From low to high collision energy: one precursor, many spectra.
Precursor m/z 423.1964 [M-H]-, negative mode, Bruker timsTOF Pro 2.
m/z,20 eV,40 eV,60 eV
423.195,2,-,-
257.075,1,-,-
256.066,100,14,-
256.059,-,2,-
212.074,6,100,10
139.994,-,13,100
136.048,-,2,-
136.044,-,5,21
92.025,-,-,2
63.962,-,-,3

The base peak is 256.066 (C11H14NO4S-) when the collision energy is low and 139.994 (C6H4O2S-) when it is high.
Fragments	256.066 C11H14NO4S-; 212.074 C10H14NO2S-; 139.994 C6H4O2S-; 136.044 C4H10NO2S-
Formula	C21H32N2O5S
Smiles	CCN(CC)S(=O)(=O)c1ccc(C(=O)OCC(=O)NC2CCCC(C)C2C)cc1
Name	[(2,3-dimethylcyclohexyl)carbamoyl]methyl 4-(diethylsulfamoyl)benzoate
